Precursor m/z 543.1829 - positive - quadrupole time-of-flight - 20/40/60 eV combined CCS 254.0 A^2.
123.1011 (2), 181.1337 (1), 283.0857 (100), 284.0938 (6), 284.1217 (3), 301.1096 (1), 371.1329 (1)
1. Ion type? [2M+Na]+
2. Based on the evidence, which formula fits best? C14H13FN2O2
3. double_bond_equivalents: 9
